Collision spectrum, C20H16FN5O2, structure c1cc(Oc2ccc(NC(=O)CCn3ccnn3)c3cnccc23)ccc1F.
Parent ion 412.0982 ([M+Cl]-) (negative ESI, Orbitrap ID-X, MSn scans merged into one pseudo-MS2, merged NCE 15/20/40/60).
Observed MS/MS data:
376.121[100] <C20H15FN5O2->, 68.025[81] <C2H2N3->,
185.035[14] <C10H5N2O2->, 212.059[8],
307.089[3] <C18H12FN2O2->
